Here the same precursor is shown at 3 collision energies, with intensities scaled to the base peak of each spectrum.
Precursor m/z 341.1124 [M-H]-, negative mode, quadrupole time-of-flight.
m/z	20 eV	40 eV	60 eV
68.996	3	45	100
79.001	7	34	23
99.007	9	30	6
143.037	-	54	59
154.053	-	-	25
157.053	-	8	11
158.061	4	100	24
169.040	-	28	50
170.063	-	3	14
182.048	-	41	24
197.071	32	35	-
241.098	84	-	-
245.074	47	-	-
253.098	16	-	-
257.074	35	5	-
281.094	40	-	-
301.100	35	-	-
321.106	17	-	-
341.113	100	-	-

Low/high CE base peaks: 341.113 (C16H16F3N2O3-) / 68.996 (CF3-).
Fragments: 321.106 C16H15F2N2O3-; 301.100 C16H14FN2O3-; 281.094 C16H13N2O3-; 253.098 C15H13N2O2-; 241.098 C14H13N2O2-; 197.071 C12H9N2O-; 182.048 C11H6N2O-; 169.040 C10H5N2O-
Formula: C16H17F3N2O3
Smiles: COc1cc(CNC(=O)C(C)OCC(F)(F)F)c2ccccc2n1
